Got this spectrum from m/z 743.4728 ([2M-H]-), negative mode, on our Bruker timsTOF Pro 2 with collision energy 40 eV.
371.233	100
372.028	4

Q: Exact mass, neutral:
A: 372.2413
Q: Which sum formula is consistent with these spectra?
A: C22H32N2O3
Q: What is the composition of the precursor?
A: C44H63N4O6-
